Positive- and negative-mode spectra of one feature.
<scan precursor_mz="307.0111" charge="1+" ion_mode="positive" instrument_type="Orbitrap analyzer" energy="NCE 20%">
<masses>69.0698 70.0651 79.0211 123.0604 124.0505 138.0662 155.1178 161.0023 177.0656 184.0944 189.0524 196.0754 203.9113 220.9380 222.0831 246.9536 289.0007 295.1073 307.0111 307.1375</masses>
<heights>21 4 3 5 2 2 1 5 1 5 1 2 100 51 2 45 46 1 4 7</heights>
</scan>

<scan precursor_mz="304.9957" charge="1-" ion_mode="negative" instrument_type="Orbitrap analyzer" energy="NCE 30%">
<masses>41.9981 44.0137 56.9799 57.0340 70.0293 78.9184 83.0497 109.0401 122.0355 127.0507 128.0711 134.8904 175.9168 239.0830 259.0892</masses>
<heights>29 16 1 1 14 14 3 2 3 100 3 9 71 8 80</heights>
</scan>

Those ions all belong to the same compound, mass 306.0038 from 307.0111 as [M+H]+; 306.0030 from 304.9957 as [M-H]-.
Formula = C10H15BrN2O2S
Fragments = from the [M+H]+ precursor, 289.0007 C10H14BrN2OS+, 246.9536 C7H8BrN2OS+, 220.9380 C5H6BrN2OS+, 203.9113 C5H3BrNOS+, 69.0698 C5H9+
Smiles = Cc1nsc(Br)c1C(=O)NC(C)CC(C)O
